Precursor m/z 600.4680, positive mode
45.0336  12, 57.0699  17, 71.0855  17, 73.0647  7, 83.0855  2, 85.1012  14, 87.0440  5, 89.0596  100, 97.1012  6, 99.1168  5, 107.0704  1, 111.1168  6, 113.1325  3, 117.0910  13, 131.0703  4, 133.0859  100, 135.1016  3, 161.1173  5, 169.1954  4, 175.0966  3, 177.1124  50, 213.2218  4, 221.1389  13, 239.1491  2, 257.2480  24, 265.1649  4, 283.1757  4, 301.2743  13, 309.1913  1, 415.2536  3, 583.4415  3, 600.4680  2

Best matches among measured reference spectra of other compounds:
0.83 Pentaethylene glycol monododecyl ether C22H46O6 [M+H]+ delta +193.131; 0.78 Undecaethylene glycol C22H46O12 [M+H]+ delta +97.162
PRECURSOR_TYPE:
[M+NH4]+
Write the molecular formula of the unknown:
C30H62O10
What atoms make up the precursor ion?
C30H66NO10+
Fragment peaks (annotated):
177.1124 C8H17O4+, 133.0859 C6H13O3+, 89.0596 C4H9O2+
Which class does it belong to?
Organooxygen compounds / Ethers
Connectivity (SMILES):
CCCCCCCCCCCCOCCOCCOCCOCCOCCOCCOCCOCCOCCO
Compound:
Polidocanol
Which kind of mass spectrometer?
Orbitrap ID-X
Which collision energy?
NCE 20
